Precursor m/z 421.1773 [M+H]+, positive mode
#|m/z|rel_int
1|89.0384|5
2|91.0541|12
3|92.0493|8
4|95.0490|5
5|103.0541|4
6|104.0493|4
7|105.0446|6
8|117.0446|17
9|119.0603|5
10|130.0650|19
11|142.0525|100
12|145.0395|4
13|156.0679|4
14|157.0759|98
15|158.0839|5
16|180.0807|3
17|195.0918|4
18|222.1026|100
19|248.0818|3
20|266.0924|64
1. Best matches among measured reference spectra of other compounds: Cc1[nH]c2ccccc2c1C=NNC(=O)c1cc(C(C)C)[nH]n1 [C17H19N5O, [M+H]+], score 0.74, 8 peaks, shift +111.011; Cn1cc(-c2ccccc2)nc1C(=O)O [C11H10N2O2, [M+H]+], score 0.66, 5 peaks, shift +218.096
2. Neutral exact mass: 420.1699
3. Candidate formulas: C25H20N6O (+0.4 ppm), C16H28F4N2O4S (-1.4 ppm), C16H29ClN6O3S (-2.4 ppm), C16H34ClO8P (+4.9 ppm); 81 CHNOPSFCl formulas within 5 ppm
4. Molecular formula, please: C25H20N6O
5. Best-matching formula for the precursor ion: C25H21N6O+
6. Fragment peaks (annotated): 222.1026 C14H12N3+, 158.0839 C10H10N2+, 157.0759 C10H9N2+, 142.0525 C9H6N2+, 130.0650 C9H8N+
7. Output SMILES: Cn1cc(C=NNC(=O)c2nc(-c3ccccc3)n(-c3ccccc3)n2)c2ccccc21
8. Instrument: Orbitrap ID-X
9. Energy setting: 60% (normalized)
